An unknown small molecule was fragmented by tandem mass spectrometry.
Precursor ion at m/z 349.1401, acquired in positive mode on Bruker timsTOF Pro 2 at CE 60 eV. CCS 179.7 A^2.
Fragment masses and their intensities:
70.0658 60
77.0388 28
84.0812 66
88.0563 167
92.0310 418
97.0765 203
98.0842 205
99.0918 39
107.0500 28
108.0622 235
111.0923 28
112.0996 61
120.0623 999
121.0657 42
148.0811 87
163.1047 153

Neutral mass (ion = [M+H]+): 349.1401 - 1.0073 = 348.1328 Da.
formula_candidates=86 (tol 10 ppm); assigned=C15H22F2N2O3S; error=+2.6 ppm; rdbe=5
My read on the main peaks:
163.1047 C7H13F2N2+, loss of C8H10O3S
120.0623 C5H8F2N+, loss of C10H15NO3S
108.0622 C4H8F2N+, loss of C11H15NO3S
98.0842 C5H10N2+, loss of C10H13F2O3S
97.0765 C5H9N2+, loss of C10H14F2O3S
92.0310 C3H4F2N+, loss of C12H19NO3S
88.0563 C4H7FN+, loss of C11H16FNO3S
Cleavage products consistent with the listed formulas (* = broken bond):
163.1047 *CN1CCN(CC(F)F)CC1
What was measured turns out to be COc1cccc(S(=O)(=O)CCN2CCN(CC(F)F)CC2)c1, i.e. C15H22F2N2O3S.
